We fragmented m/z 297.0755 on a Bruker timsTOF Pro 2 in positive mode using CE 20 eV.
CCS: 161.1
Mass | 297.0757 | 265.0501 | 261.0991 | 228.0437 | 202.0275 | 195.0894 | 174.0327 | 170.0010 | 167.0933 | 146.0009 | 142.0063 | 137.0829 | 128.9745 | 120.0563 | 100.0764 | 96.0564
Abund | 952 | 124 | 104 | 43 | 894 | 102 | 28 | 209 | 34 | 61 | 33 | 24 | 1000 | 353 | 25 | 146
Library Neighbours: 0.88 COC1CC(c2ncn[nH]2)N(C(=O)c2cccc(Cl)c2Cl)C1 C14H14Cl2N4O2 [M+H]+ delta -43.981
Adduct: [M+H]+
Formula: C12H13ClN4O3
Fragments: 202.0275 C8H9ClNO3+; 128.9745 C5H2ClO2+; 120.0563 C6H6N3+
Rdbe: 8
Smiles: [nH]1ncnc1C1CC(OC)CN1C(=O)c1ccoc1Cl
